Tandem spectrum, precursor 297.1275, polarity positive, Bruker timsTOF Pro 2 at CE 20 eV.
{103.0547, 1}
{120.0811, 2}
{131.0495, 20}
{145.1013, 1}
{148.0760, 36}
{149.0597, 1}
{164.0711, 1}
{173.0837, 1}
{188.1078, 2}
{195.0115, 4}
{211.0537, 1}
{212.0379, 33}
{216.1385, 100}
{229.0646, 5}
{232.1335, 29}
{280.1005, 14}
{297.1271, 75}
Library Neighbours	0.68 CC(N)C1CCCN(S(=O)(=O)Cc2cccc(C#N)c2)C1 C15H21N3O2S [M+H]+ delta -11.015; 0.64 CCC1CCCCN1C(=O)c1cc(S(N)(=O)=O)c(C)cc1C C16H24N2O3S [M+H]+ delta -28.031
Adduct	[M+H]+
Formula	C14H20N2O3S
Smiles	Cc1cc(C)c(S(N)(=O)=O)cc1C(=O)NCC1CCC1
